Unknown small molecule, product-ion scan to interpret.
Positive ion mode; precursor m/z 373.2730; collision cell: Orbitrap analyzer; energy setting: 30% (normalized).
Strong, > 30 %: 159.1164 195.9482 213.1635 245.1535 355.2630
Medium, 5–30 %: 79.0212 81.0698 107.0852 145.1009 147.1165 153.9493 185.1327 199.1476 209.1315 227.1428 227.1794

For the [M+H-2H2O]+ case the neutral comes to 373.2730 + 35.0139 = 408.2869 Da.
Accurate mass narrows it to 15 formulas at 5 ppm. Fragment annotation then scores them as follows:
C19H41ClN4O3 +0.3 ppm, 36%
C24H40O5 -1.8 ppm, 82%
C17H40N6O3S -3.4 ppm, 44%
C20H36N6O3 +4.8 ppm, 56%
Unlike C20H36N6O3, C24H40O5 can explain m/z 355.2630, namely as C24H35O2+.
The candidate C24H40O5 wins on explained fragment intensity; error -1.8 ppm, RDBE 5.
Main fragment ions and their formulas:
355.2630 C24H35O2+, loss of water (H2O)
245.1535 C16H21O2+, loss of C8H16O
227.1794 C17H23+, loss of C7H14O3
213.1635 C16H21+, loss of C8H16O3
159.1164 C12H15+, loss of C12H22O3
NP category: Terpenoids; Steroids
These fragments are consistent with cholic acid, C24H40O5 (CC(CCC(=O)O)C1CCC2C3C(O)CC4CC(O)CCC4(C)C3CC(O)C12C).
